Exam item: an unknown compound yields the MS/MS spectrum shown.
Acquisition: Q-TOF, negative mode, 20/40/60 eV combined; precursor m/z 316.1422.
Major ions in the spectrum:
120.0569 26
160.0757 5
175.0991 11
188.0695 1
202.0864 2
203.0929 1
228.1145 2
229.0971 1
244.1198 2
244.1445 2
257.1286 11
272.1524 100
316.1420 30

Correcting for [M-H]-, the parent compound comes out at 316.1422 + 1.0073 = 317.1495 Da.
Accurate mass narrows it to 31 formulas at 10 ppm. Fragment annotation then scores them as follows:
C15H19N5O3 +2.2 ppm, 100%
C13H24N3O4P -3.0 ppm, 97%
C9H20N9O2P +5.4 ppm, 99%
Record: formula C15H19N5O3; mass accuracy +2.2 ppm; RDBE 9; chosen by fragment support.
Fragments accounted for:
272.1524 C14H18N5O-, loss of carbon dioxide (CO2)
175.0991 C9H11N4-, loss of C6H7NO3
120.0569 C6H6N3-, loss of C9H12N2O3
Fragment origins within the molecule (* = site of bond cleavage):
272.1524 *C1CCCN1C(=O)c1cc(-c2c(C)nn(C)c2C)n[nH]1
175.0991 *c1cc(-c2c(C)nn(C)c2C)n[nH]1
Name: (2R)-1-{1',3',5'-trimethyl-1H,1'H-[3,4'-bipyrazole]-5-carbonyl}pyrrolidine-2-carboxylic acid; Formula: C15H19N5O3; SMILES: Cc1nn(C)c(C)c1-c1cc(C(=O)N2CCCC2C(=O)O)[nH]n1
